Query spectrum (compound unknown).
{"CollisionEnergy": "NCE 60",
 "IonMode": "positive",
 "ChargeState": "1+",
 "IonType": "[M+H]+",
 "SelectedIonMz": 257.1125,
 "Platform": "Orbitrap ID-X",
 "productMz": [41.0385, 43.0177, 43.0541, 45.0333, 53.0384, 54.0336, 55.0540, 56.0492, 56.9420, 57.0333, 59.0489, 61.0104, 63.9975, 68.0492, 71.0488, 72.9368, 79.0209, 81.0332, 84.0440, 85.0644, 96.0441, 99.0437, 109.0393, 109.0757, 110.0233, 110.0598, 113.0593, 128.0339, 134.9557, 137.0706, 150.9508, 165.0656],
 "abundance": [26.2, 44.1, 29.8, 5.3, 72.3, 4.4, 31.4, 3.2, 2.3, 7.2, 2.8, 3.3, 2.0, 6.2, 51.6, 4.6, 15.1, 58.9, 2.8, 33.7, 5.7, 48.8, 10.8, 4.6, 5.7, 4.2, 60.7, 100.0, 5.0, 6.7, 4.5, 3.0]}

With [M+H]+ as the ion type, we get M = 257.1125 - 1.0073 = 256.1052.
5 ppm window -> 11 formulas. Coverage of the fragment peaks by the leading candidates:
C9H18F2N2O2S -1.9 ppm, 83%
C12H17FN2OS +2.6 ppm, 65%
C11H16N2O5 -2.7 ppm, 94%
Assigned: C11H16N2O5; ppm error -2.7; rings + double bonds 5.
Consistent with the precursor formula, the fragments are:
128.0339 C5H6NO3+, loss of C6H11NO2
113.0593 C6H9O2+, loss of C5H8N2O3
81.0332 C5H5O+, loss of C6H12N2O4
71.0488 C4H7O+, loss of C7H10N2O4
53.0384 C4H5+, loss of C7H12N2O5
Observed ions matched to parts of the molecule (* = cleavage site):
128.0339 *C(=O)NC(*)(C)CC(=O)O
113.0593 *C(=O)CC(*)(C)COC
71.0488 *C(*)(C)COC
What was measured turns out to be COCC(C)(CC(=O)O)NC(=O)c1cc(C)on1, i.e. C11H16N2O5.
